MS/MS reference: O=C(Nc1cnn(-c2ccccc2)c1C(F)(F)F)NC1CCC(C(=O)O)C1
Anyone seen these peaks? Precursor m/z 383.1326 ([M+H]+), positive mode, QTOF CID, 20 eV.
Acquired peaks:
M/Z,I(rel),ion
112.0763,100,C6H10NO+
130.0868,5,C6H12NO2+
228.0750,6,C10H9F3N3+
254.0540,3,C11H7F3N3O+
363.1272,7,C17H17F2N4O3+
365.1227,2,C17H16F3N4O2+
383.1335,12,C17H18F3N4O3+
